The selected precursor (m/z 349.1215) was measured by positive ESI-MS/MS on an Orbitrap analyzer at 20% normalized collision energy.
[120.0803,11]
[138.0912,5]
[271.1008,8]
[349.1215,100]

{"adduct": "[M+H]+", "formula": "C17H20N2O4S", "fragments": "120.0803 C8H10N+", "smiles": "CCc1cccnc1CNS(=O)(=O)c1cc(C(=O)O)cc(C)c1C"}
